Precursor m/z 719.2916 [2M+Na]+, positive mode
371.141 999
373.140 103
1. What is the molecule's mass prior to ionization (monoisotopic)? 348.1508
2. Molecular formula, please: C18H24N2O3S
3. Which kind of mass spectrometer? Bruker timsTOF Pro 2
4. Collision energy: 20 eV
5. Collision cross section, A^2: 255.5
